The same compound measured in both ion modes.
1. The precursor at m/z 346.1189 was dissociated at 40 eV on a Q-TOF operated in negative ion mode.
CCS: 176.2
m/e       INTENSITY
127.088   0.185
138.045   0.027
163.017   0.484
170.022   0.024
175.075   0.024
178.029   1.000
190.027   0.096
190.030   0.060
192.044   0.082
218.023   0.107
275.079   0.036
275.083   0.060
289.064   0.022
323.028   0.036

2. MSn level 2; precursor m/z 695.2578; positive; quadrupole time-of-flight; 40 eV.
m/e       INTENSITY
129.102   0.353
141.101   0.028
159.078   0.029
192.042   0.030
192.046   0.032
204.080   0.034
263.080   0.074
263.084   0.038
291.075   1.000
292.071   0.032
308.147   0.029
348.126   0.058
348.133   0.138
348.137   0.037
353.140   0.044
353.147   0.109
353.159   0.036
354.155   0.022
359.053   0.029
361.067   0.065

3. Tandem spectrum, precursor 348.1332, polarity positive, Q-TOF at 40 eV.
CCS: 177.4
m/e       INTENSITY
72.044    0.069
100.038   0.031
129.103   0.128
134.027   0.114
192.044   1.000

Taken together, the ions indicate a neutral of 347.1262 from 346.1189 as [M-H]-; 347.1253 from 695.2578 as [2M+H]+; 347.1259 from 348.1332 as [M+H]+.
formula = C15H17F4N3O2
fragments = from the [2M+H]+ precursor, 348.133 C15H18F4N3O2+, 291.075 C12H11F4N2O2+, 263.080 C11H11F4N2O+, 129.102 C6H13N2O+
smiles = CN(CC(=O)NC1CC1)C(=O)CNc1ccc(F)c(C(F)(F)F)c1
name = N-[(cyclopropylcarbamoyl)methyl]-2-{[4-fluoro-3-(trifluoromethyl)phenyl]amino}-N-methylacetamide
